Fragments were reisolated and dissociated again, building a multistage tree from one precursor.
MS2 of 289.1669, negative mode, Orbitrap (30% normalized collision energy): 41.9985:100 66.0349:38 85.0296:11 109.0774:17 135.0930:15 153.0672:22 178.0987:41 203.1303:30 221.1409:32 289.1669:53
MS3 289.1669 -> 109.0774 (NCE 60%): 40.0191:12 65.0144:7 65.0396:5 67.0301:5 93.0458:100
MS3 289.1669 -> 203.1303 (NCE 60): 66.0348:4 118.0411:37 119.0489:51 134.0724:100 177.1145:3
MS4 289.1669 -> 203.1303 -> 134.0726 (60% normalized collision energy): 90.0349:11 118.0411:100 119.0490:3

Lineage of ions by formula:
C15H21N4O2- -(C9H12N2O2)-> C6H9N2-
C15H21N4O2- -(C4H6O2)-> C11H15N4- -(C4H7N)-> C7H8N3-
Precursor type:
[M-H]-
What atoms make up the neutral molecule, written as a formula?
C15H22N4O2
Which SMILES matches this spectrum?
CC(C)c1cc(C(=O)N2CCN(C(=O)C3CC3)CC2)n[nH]1
